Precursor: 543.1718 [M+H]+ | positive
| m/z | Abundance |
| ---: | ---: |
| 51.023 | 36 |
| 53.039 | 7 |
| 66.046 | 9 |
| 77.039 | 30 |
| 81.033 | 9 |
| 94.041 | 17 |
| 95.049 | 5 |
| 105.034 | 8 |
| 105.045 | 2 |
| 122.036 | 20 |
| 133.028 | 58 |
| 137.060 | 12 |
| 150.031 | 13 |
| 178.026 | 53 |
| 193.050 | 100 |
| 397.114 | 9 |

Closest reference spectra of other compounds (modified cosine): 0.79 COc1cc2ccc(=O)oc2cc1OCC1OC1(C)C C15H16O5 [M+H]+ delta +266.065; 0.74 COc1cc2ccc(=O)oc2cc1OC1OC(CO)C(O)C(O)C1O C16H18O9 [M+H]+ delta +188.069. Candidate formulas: C34H23FN2O4 (+0.6 ppm), C24H30O14 (+1.8 ppm), C13H30Cl2F6N10S (-2.1 ppm), C22H31F4N2O5PS (+3.3 ppm), C20H36Cl2N6O3S2 (-4.1 ppm); 304 CHNOPSFCl formulas within 5 ppm. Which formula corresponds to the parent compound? C24H30O14. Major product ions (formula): 193.050 C10H9O4+, 178.026 C9H6O4+, 133.028 C8H5O2+. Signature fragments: 77.039 = phenyl. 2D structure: COc1cc2ccc(=O)oc2cc1OC1OC(COC2OC(C)C(O)C(O)C2O)C(O)C(OC(C)=O)C1O. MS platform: Orbitrap ID-X, MSn scans merged into one pseudo-MS2. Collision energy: stepped or merged NCE 15/20/40/60.
